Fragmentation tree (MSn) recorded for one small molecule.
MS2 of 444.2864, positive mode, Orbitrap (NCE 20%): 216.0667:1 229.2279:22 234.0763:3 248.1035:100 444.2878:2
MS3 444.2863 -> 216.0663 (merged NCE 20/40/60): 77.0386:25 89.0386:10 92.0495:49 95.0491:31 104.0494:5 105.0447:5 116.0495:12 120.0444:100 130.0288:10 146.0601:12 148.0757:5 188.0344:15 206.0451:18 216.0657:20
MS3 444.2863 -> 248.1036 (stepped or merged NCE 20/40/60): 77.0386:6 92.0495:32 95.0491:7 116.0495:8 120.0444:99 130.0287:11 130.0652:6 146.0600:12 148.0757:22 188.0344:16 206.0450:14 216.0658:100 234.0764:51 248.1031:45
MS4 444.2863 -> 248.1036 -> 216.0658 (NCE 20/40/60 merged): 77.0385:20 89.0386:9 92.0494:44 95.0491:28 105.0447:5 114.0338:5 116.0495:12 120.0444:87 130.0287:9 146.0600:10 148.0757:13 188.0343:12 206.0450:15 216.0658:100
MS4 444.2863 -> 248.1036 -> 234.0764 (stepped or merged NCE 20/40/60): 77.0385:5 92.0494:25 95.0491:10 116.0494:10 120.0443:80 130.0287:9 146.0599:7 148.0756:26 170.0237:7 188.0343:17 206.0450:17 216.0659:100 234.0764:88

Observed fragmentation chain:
C25H38N3O4+ -(C13H28N2O)-> C12H10NO3+
C25H38N3O4+ -(C13H24O)-> C12H14N3O3+ -(H4N2)-> C12H10NO3+
How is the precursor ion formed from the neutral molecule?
[M+H]+
Top-ranked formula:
C25H37N3O4
SMILES:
CCCCCCCCCCCCC(=O)NNC(=O)c1c(O)c2ccccc2n(CC)c1=O
